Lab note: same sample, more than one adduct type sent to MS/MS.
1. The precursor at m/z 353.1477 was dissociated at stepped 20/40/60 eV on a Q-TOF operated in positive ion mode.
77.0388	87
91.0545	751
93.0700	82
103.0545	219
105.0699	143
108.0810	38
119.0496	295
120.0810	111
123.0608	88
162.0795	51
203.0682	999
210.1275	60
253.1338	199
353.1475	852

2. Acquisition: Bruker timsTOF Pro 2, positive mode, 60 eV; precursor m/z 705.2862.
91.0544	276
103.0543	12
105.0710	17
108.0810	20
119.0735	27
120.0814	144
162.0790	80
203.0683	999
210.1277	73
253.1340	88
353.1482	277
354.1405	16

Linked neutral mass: 352.1404 from 353.1477 as [M+H]+; 352.1395 from 705.2862 as [2M+H]+
FORMULA	C18H19F3N2O2
FRAGMENTS	from the [2M+H]+ precursor, 253.1340 C16H17N2O+; 203.0683 C10H10F3O+; 162.0790 C9H10N2O+; 91.0544 C7H7+
SMILES	c1cccc(CNC(=O)NCc2ccc(COCC(F)(F)F)cc2)c1
NAME	1-benzyl-3-({4-[(2,2,2-trifluoroethoxy)methyl]phenyl}methyl)urea
